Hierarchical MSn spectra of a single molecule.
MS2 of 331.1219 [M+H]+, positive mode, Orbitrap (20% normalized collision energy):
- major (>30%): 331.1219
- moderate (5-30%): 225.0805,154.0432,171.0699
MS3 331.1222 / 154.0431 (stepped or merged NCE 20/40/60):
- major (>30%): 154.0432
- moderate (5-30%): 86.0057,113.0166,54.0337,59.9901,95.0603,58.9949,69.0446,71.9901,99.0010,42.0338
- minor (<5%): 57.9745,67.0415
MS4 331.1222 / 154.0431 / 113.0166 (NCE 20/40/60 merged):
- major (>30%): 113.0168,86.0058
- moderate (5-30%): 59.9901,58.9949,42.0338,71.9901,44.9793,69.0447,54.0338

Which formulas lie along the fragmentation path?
C16H19N4O2S+, minus C10H11NO2 gives C6H8N3S+, minus C2H3N gives C4H5N2S+
Question: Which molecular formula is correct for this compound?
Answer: C16H18N4O2S
Question: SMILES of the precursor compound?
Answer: n1nc(N2CC(NC(=O)C3CCc4ccccc4O3)C2)sc1C
